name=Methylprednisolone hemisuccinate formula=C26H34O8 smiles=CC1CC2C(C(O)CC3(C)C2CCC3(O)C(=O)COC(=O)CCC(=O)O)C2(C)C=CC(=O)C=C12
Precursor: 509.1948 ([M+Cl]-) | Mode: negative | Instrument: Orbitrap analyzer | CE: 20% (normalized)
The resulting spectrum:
dominant [>30%]: 343.190
intermediate [5-30%]: 373.200, 473.216 [C26H33O8-]
minor [<5%]: 341.173
